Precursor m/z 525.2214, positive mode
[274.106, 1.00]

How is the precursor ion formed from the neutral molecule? [2M+Na]+
exact_mass_neutral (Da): 251.1158
Neutral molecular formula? C13H17NO4
Which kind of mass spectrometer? Bruker timsTOF Pro 2
CE: 40 eV
CCS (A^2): 268.2
